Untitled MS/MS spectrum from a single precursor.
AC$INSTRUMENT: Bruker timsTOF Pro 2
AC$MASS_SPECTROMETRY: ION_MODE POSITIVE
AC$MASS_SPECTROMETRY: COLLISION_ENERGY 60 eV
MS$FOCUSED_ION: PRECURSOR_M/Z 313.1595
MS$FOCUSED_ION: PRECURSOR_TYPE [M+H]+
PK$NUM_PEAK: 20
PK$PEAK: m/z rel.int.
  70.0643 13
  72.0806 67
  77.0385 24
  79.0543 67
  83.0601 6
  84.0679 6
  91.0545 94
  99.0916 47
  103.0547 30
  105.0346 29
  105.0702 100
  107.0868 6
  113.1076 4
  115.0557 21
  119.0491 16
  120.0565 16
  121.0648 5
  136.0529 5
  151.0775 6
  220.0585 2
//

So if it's [M+H]+, the molecule itself is 313.1595 - 1.0073 = 312.1522 Da.
Formula: C15H24N2O3S, +4.7 ppm, RDBE 5 (one of 34 candidates at 10 ppm).
Which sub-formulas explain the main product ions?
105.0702 C8H9+, loss of C7H16N2O3S
103.0547 C8H7+, loss of C7H18N2O3S
99.0916 C5H11N2+, loss of C10H14O3S
91.0545 C7H7+, loss of C8H18N2O3S
79.0543 C6H7+, loss of C9H18N2O3S
77.0385 C6H5+, loss of C9H20N2O3S; phenyl
72.0806 C4H10N+, loss of C11H15NO3S
The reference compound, CCN1CCN(S(=O)(=O)c2ccc(OC)c(C)c2C)CC1, has the formula C15H24N2O3S.
